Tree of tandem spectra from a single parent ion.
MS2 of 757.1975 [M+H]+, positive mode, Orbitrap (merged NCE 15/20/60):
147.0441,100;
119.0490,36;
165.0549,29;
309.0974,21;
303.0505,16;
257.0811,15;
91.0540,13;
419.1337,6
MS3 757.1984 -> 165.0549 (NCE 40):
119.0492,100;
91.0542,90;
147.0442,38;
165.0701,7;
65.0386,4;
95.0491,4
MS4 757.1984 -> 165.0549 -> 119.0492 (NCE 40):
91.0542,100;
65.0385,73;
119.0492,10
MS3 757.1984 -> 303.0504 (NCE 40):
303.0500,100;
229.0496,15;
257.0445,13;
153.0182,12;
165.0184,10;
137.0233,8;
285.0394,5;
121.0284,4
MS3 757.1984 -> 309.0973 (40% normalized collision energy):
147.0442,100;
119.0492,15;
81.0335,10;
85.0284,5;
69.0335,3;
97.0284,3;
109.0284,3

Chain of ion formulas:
C36H37O18+ -(C27H28O15)-> C9H9O3+ -(CH2O2)-> C8H7O+
C36H37O18+ -(C21H26O11)-> C15H11O7+
C36H37O18+ -(C21H20O11)-> C15H17O7+
Q: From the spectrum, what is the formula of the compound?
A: C36H36O18
Q: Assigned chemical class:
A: Flavonoids / Flavonoid glycosides
Q: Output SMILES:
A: CC1OC(OCC2OC(Oc3c(-c4ccc(O)c(O)c4)oc4cc(O)cc(O)c4c3=O)C(O)C(O)C2OC(=O)C=Cc2ccc(O)cc2)C(O)C(O)C1O
Q: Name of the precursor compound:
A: Variabiloside E
